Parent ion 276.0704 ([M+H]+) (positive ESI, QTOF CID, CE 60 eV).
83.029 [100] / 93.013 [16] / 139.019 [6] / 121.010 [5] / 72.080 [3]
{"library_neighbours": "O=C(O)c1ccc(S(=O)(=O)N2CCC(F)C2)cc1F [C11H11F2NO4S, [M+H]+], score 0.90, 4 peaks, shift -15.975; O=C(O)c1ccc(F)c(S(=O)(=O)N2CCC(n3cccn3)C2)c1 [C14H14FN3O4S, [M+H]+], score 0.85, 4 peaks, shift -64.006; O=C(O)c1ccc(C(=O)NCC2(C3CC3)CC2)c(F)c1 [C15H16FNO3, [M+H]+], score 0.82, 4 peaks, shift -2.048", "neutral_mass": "275.0628", "formula": "C11H14FNO4S", "smiles": "CCN(CC)S(=O)(=O)c1ccc(F)c(C(=O)O)c1"}
